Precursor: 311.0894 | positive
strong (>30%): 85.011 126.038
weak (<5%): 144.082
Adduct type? [M+H]+
Deduce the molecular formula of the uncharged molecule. C14H18N2O2S2
In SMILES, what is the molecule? CCS(=O)(=O)c1ccccc1NCc1nc(C)sc1C
Which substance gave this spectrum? N-[(2,5-dimethyl-1,3-thiazol-4-yl)methyl]-2-(ethanesulfonyl)aniline
Instrument: Bruker timsTOF Pro 2
CE: 40 eV
